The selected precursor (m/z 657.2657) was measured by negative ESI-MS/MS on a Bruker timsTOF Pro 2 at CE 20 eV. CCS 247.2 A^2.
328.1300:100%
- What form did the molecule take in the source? [2M-H]-
- Formula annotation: C17H19N3O4
- Label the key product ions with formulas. 328.1300 C17H18N3O4-
